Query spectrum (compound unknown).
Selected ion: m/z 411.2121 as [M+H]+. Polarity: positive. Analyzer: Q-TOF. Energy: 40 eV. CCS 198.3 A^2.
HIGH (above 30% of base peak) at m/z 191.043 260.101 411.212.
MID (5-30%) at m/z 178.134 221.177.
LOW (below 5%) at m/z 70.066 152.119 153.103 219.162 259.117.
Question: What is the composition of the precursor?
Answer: C19H26F3N6O+
Question: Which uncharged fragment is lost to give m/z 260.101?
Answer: C8H13N3
Question: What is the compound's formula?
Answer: C19H25F3N6O
Question: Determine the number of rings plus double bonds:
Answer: 9
Question: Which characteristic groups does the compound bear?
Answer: amide; aniline nitrogen; piperazine; pyrazole; pyrimidine; trifluoromethyl
Question: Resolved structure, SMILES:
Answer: Cc1cc(N2CCN(C(=O)c3cn(CC(F)(F)F)nc3C)CC2)nc(C(C)C)n1
